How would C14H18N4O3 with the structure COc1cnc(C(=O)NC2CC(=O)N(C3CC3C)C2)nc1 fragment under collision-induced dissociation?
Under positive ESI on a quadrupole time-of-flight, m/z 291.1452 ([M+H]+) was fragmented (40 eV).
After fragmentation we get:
LARGE [over 30%] at m/z 96.0451 [C5H6NO+] / 109.0401 [C5H5N2O+] / 110.0968 [C7H12N+] / 138.0925 [C8H12NO+].
MEDIUM [5 to 30%] at m/z 68.0505 [C4H6N+] / 70.0657 [C4H8N+] / 84.0447 [C4H6NO+] / 108.0802 [C7H10N+] / 137.0337 [C6H5N2O2+] / 154.0623 [C6H8N3O2+].
SMALL [up to 5%] at m/z 82.0647 [C5H8N+] / 155.0474.
CCS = 168.5
